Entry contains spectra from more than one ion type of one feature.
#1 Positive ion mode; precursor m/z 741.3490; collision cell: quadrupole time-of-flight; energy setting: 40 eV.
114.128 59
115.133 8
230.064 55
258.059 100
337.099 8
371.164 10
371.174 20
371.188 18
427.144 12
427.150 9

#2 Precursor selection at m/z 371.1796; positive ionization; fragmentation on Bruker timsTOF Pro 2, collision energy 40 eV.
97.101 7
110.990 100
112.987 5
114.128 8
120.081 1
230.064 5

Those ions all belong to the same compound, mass 370.1709 from 741.3490 as [2M+H]+, 370.1723 from 371.1796 as [M+H]+.
1. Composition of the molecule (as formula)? C21H26N2O2S
2. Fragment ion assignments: from the [M+H]+ precursor, 230.064 C13H12NOS+; 114.128 C7H16N+; 110.990 C5H3OS+; 97.101 C7H13+
3. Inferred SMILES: C1CCCCC1CNC(=O)C(Cc1ccccc1)NC(=O)c1cccs1
